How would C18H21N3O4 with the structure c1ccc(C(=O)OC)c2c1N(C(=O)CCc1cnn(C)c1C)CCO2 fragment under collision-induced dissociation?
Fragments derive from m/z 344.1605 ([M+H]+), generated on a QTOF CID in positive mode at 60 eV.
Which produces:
109.076:100 162.055:12 106.065:7 79.055:6 134.060:5 123.092:4 133.053:3 77.039:3
